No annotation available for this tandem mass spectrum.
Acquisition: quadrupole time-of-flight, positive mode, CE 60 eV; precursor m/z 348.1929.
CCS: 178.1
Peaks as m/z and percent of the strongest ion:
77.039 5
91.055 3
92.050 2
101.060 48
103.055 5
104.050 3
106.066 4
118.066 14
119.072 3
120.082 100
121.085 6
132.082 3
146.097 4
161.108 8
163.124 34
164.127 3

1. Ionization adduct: [M+H]+
2. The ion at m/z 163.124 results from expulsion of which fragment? C8H11NO4
3. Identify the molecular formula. C18H25N3O4
4. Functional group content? amide, aniline nitrogen, benzene ring, piperazine
5. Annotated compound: rac-(2R,3R)-3-methyl-N-[2-oxo-2-(4-phenylpiperazin-1-yl)ethyl]-1,4-dioxane-2-carboxamide
6. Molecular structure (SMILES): CC1OCCOC1C(=O)NCC(=O)N1CCN(c2ccccc2)CC1
